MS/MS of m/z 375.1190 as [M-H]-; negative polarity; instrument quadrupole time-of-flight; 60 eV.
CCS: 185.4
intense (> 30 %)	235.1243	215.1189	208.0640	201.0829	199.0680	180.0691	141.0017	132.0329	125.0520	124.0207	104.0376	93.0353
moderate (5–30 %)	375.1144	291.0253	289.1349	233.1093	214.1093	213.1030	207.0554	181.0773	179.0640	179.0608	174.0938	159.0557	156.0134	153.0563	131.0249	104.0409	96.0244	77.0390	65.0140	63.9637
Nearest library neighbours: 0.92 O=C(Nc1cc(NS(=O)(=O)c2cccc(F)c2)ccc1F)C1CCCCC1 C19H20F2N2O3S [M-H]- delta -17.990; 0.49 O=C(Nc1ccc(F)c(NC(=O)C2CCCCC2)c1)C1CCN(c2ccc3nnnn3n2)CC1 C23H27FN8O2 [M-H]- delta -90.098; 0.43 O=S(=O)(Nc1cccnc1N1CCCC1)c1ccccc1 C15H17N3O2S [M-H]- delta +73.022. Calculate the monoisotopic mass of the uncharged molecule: 376.1257. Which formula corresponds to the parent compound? C19H21FN2O3S. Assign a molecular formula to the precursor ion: C19H20FN2O3S-. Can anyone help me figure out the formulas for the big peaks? 215.1189 C13H15N2O-, 201.0829 C12H10FN2-, 141.0017 C6H5O2S-, 132.0329 C7H4N2O-, 125.0520 C6H6FN2-. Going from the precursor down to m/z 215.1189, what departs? C6H5FO2S. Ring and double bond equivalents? 10. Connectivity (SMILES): O=C(Nc1cc(NS(=O)(=O)c2ccccc2)ccc1F)C1CCCCC1. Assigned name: N-(5-benzenesulfonamido-2-fluorophenyl)cyclohexanecarboxamide.
